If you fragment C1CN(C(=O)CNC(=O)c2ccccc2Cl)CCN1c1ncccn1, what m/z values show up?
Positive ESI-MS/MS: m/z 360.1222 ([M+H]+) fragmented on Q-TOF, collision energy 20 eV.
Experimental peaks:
• 122.072 → 6
• 138.995 → 6
• 165.114 → 100
• 168.022 → 7
• 196.017 → 14
• 360.123 → 6
Collision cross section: 172.9
